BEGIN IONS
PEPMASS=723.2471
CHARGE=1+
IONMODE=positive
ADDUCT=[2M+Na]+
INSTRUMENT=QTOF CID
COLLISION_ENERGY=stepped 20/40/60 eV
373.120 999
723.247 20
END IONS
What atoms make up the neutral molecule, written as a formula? C17H22N2O4S
